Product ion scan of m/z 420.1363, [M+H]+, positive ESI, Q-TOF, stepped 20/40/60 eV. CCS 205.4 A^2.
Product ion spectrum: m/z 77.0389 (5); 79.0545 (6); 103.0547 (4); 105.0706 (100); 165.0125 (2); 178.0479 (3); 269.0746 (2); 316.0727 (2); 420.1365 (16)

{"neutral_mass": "419.1279", "precursor_ion": "C21H21F3N3OS+", "fragments": "103.0547 C8H7+, 79.0545 C6H7+, 77.0389 C6H5+", "diagnostic_ions": "77.0389 = phenyl", "formula": "C21H20F3N3OS", "rdbe": "12", "groups": "amide; benzene ring; thiophene; pyrazole; trifluoromethyl", "smiles": "Cc1ccc(Cn2nc(C)c3cc(C(=O)N4CC=C(C(F)(F)F)CC4)sc32)cc1"}
